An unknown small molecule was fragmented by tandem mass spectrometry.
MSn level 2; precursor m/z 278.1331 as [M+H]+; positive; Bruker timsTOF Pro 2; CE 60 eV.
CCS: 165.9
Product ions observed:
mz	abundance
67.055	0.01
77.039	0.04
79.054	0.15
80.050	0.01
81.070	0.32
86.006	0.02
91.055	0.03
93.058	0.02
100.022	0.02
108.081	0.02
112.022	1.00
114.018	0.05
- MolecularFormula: C14H19N3OS
- Inferred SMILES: CN(CCc1nccs1)C(=O)C1(C#N)CCCCC1
- What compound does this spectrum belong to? 1-cyano-N-methyl-N-[2-(1,3-thiazol-2-yl)ethyl]cyclohexane-1-carboxamide
